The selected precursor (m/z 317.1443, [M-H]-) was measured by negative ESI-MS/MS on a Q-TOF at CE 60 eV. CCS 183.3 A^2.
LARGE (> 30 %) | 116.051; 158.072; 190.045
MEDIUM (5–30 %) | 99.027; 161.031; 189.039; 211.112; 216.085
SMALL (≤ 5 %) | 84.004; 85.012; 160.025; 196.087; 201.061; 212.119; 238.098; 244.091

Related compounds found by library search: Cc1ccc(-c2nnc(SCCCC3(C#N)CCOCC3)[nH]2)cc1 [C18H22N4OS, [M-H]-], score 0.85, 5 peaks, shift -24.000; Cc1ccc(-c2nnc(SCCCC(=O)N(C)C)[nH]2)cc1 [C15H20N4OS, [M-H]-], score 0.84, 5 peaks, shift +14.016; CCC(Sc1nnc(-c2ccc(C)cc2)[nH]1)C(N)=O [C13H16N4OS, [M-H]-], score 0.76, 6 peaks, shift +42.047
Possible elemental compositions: C16H22N4OS (+0.5 ppm), C15H27ClN2OS (-5.3 ppm), C13H23ClF4N2 (+9.4 ppm); 33 CHNOPSFCl formulas within 10 ppm
Formula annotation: C16H22N4OS
SMILES: Cc1ccc(-c2nnc(SC(C(=O)N(C)C)C(C)C)[nH]2)cc1
